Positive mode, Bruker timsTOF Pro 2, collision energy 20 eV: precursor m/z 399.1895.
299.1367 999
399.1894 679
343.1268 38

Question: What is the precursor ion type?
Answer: [M+Na]+
Question: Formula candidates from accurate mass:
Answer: C20H28N2O5 (+1.2 ppm), C19H31F2O3P (+6.4 ppm), C24H28N2S (+7.9 ppm), C12H31Cl2FN8 (-8.0 ppm), C13H28ClF3N6O (+10.0 ppm); 62 CHNOPSFCl formulas within 10 ppm
Question: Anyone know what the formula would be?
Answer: C20H28N2O5
Question: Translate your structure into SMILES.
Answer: CC(C)(C)OC(=O)NCCC(=O)N1CCCC1c1ccc2c(c1)OCCO2
